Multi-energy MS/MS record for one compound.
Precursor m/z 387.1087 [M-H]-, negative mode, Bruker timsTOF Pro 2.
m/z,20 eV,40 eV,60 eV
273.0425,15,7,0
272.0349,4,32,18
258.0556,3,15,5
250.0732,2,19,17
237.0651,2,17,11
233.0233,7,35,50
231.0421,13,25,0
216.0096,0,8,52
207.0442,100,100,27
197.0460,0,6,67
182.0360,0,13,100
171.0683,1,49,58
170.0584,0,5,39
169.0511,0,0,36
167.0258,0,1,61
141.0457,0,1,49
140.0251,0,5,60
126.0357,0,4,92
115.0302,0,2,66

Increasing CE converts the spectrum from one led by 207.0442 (C9H8ClN4-) to one led by 182.0360 (C10H4N3O-).
- Main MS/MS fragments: 272.0349 C12H7ClN5O-, 258.0556 C12H9ClN5-, 250.0732 C13H8N5O-, 233.0233 C10H6ClN4O-, 207.0442 C9H8ClN4-, 197.0460 C10H5N4O-, 182.0360 C10H4N3O-, 171.0683 C9H7N4-
- Formula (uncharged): C16H17ClN8O2
- Structure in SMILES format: Cc1nc(-c2ccc(NC(=O)c3cn(CC(=O)N(C)C)nn3)cc2Cl)n[nH]1
